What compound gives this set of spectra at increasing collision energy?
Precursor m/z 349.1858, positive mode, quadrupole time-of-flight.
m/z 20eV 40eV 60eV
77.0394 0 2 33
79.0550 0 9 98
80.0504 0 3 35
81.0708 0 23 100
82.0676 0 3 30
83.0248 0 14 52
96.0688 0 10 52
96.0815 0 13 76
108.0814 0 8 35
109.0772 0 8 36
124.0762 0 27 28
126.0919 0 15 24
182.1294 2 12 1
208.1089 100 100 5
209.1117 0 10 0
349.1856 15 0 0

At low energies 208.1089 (C10H14N3O2+) dominates the spectrum; 81.0708 (C6H9+) does so at high energies.
ADDUCT	[M+H]+
FRAGMENTS	208.1089 C10H14N3O2+; 126.0919 C7H12NO+; 124.0762 C7H10NO+; 96.0815 C6H10N+; 96.0688 C5H8N2+; 81.0708 C6H9+
FORMULA	C15H23F3N4O2
SMILES	Cc1noc(CC2CCCN(C(=O)NC(C(C)C)C(F)(F)F)C2)n1
